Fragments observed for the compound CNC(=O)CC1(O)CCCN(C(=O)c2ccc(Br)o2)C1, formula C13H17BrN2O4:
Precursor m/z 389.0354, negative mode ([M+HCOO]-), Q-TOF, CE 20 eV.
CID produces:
strong (>30%): 269.978 [C10H9BrNO3-] 343.029 [C13H16BrN2O4-]
medium (5-30%): 78.920 [Br-]
